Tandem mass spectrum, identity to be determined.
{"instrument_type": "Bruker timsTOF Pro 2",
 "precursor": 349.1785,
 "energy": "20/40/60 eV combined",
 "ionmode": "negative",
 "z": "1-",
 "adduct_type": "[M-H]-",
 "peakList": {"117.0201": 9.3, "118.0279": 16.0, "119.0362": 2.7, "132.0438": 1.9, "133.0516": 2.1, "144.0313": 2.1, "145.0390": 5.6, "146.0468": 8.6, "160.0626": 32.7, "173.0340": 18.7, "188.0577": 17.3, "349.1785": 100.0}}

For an [M-H]- ion, the uncharged species has mass 349.1785 + 1.0073 = 350.1858 Da.
44 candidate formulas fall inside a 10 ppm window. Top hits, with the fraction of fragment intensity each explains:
C19H22N6O +0.8 ppm, 100%
C16H23FN6O2 -2.5 ppm, 100%
C17H27N4O2P -4.0 ppm, 100%
C18H26N2O5 +4.6 ppm, 100%
C16H26N6OS -8.9 ppm, 100%
Explained-intensity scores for C19H22N6O and C18H26N2O5 are indistinguishable; the molecular formula is C19H22N6O (+0.8 ppm, RDBE 12).
Fragments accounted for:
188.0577 C8H6N5O-, loss of C11H15N
173.0340 C7H3N5O-, loss of C12H18N
160.0626 C7H6N5-, loss of C12H15NO
146.0468 C6H4N5-, loss of C13H17NO
117.0201 C5HN4-, loss of C14H20N2O
Rough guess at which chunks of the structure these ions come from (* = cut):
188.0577 *C(=O)CN(C)c1ncnc2nc[nH]c12
173.0340 *C(=O)CN(*)c1ncnc2nc[nH]c12
160.0626 *CN(C)c1ncnc2nc[nH]c12
146.0468 *N(C)c1ncnc2nc[nH]c12
These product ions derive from CN(CC1(c2ccccc2)CC1)C(=O)CN(C)c1ncnc2nc[nH]c12, molecular formula C19H22N6O.
